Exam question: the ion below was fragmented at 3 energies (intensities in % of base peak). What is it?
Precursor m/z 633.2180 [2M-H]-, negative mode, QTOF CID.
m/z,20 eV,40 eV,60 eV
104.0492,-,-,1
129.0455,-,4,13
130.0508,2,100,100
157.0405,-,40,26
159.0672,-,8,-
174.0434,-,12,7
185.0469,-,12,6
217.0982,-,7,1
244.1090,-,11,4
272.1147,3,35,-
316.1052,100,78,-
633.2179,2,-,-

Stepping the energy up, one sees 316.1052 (C14H14N5O4-) lose its lead to 130.0508 (C5H8NO3-).
Major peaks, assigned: 316.1052 C14H14N5O4-, 272.1147 C13H14N5O2-, 185.0469 C9H5N4O-, 130.0508 C5H8NO3-
Which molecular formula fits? C14H15N5O4
Canonical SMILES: O=C(O)C1COCCN1C(=O)Cc1ccc(-n2cnnn2)cc1
Putative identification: 4-{2-[4-(1H-1,2,3,4-tetrazol-1-yl)phenyl]acetyl}morpholine-3-carboxylic acid
